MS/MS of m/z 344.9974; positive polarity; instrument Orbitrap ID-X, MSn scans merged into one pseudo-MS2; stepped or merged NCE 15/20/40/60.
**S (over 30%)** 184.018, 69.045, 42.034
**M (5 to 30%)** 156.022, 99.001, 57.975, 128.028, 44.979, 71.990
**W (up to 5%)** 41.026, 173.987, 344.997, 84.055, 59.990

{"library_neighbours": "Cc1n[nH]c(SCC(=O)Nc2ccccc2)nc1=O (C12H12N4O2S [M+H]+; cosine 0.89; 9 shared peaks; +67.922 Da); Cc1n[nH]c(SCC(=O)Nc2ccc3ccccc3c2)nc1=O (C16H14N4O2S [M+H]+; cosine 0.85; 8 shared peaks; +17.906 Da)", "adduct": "[M+H]+", "formula": "C12H10Cl2N4O2S", "precursor_ion": "C12H11Cl2N4O2S+", "fragments": "184.018 C6H6N3O2S+, 156.022 C5H6N3OS+, 42.034 C2H4N+", "smiles": "Cc1n[nH]c(SCC(=O)Nc2c(Cl)cccc2Cl)nc1=O"}
